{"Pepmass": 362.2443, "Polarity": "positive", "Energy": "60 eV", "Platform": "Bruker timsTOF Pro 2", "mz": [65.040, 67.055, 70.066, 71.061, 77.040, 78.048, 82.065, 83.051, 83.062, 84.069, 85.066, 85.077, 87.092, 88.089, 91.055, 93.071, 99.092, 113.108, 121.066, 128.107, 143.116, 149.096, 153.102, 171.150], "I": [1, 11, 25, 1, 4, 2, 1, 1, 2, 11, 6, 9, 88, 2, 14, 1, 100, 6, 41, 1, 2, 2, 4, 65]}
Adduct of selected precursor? [M+H]+. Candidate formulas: C20H31N3O3 (+1.3 ppm), C19H36ClNO3 (-3.7 ppm), C20H31F4N (-6.2 ppm), C16H27N9O (+8.8 ppm); 20 CHNOPSFCl formulas within 10 ppm. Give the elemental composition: C20H31N3O3. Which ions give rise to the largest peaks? 171.150 C9H19N2O+; 121.066 C8H9O+; 99.092 C5H11N2+; 87.092 C4H11N2+; 70.066 C4H8N+. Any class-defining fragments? 91.055 = benzyl/tropylium; 77.040 = phenyl. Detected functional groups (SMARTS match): methoxy; tertiary amine; urea; benzene ring; piperazine. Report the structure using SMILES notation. COc1cccc(CC(C)NC(=O)N2CCN(C3CCOCC3)CC2)c1. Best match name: N-[1-(3-methoxyphenyl)propan-2-yl]-4-(oxan-4-yl)piperazine-1-carboxamide.
